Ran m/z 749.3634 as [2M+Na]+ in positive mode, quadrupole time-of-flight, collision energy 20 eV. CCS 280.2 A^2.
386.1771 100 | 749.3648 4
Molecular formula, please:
C20H29NO3S
What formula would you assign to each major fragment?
386.1771 C20H29NNaO3S+
